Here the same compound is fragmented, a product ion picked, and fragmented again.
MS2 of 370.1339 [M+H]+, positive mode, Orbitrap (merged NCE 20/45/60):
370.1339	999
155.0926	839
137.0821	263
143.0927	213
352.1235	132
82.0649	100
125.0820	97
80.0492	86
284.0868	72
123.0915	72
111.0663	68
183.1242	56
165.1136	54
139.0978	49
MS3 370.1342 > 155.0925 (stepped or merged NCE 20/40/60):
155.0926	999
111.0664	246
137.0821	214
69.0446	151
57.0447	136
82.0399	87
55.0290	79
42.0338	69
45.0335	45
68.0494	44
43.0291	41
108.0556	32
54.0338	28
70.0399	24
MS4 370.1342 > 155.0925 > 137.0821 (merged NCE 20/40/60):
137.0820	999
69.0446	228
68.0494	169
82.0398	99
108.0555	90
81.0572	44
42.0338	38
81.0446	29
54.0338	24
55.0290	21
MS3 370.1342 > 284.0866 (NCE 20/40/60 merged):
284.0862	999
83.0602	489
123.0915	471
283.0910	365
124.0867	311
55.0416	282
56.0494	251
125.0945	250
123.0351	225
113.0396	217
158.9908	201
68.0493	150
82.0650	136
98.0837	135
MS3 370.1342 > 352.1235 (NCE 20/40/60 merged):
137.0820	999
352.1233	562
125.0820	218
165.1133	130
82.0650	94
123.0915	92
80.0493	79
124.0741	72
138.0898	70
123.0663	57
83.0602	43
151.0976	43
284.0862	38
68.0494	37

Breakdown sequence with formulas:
C15H21FN5O3S+ -(C9H10FNO2S)-> C6H11N4O+ -(H2O)-> C6H9N4+
C15H21FN5O3S+ -(H2O)-> C15H19FN5O2S+
FORMULA: C15H20FN5O3S
SMILES: C1CN(c2nnc(C(C)O)n2C)CCN1S(=O)(=O)c1ccc(F)cc1
